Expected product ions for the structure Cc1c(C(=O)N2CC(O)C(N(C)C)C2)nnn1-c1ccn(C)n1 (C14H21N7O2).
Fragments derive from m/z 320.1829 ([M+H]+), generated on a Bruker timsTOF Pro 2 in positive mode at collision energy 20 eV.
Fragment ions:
High (>30%): m/z 164.0824 / 320.1841 [C14H22N7O2+]
Mid (5-30%): m/z 136.0876 / 162.0673 / 292.1777
Low (<5%): m/z 111.0924 [C6H11N2+] / 129.1028 [C6H13N2O+] / 247.1199
